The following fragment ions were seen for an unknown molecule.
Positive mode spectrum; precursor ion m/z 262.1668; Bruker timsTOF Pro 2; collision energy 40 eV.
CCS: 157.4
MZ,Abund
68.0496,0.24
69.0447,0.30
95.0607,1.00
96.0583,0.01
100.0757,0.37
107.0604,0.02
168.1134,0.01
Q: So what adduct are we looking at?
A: [M+H]+
Q: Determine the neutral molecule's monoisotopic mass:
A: 261.1590
Q: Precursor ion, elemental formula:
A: C13H20N5O+
Q: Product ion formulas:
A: 100.0757 C5H10NO+; 95.0607 C5H7N2+; 69.0447 C3H5N2+; 68.0496 C4H6N+
Q: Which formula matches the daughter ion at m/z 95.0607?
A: C5H7N2+
Q: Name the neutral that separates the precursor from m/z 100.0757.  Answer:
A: C8H10N4
Q: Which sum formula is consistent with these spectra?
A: C13H19N5O
Q: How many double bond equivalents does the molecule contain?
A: 7
Q: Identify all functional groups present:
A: methoxy; tertiary amine; pyrrolidine; imidazole; pyrazole
Q: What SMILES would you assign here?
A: COC1CC(c2ncc[nH]2)N(Cc2c[nH]nc2C)C1
